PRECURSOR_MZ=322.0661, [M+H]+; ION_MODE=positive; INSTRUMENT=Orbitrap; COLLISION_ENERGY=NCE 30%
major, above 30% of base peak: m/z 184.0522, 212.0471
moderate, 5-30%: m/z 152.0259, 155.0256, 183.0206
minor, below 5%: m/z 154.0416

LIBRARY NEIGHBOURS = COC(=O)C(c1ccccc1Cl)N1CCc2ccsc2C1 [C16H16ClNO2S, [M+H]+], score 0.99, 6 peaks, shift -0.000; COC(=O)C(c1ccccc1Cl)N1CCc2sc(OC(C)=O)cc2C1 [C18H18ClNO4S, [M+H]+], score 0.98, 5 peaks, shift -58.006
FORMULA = C16H16ClNO2S
SMILES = COC(=O)C(c1ccccc1Cl)N1CCc2sccc2C1
NAME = clopidogrel
